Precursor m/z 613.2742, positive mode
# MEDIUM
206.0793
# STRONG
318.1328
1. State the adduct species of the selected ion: [2M+Na]+
2. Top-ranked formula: C15H21NO5
3. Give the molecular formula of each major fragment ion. 206.0793 C9H13NNaO3+
4. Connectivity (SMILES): o1c(CN(C)C(=O)C2(CO)CCC2)cc(C(=O)OC)c1C
5. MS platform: Bruker timsTOF Pro 2
6. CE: 60 eV
7. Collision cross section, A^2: 232.2
